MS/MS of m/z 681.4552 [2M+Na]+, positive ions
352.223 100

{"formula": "C17H27N7", "precursor_ion": "C34H54N14Na+", "fragments": "352.223 C17H27N7Na+", "instrument": "Bruker timsTOF Pro 2", "collision_energy": "40 eV", "ccs": "258.1"}
